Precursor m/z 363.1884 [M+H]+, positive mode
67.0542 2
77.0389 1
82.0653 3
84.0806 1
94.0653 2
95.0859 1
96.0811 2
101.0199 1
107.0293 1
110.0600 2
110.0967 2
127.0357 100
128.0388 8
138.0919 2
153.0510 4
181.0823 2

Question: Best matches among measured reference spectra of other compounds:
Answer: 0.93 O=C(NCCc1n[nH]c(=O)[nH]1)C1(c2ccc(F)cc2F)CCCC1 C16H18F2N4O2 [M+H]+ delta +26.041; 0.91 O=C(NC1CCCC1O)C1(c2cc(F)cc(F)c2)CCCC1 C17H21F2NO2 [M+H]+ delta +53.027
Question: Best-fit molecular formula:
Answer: C20H24F2N2O2
Question: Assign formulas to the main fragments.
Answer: 153.0510 C9H7F2+; 127.0357 C7H5F2+; 82.0653 C5H8N+
Question: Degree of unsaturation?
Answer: 9
Question: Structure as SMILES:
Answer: O=C1CCC(NC(=O)C2(c3cc(F)cc(F)c3)CCCC2)C2(CCC2)N1
Question: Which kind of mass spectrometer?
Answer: Bruker timsTOF Pro 2
Question: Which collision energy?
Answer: 60 eV
Question: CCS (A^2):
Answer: 184.7
